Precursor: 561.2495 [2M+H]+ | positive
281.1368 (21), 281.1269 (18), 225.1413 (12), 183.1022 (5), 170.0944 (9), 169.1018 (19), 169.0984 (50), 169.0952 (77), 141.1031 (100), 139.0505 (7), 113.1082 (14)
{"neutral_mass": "280.1223", "formula": "C14H17FN2O3", "fragments": "169.0952 C8H13N2O2+, 141.1031 C7H13N2O+, 113.1082 C6H13N2+", "groups": "lactam, benzene ring, piperazine, aryl fluoride", "smiles": "CCN1CCN(CCOc2ccc(F)cc2)C(=O)C1=O", "instrument": "Bruker timsTOF Pro 2", "collision_energy": "60 eV", "ccs": "225.1"}
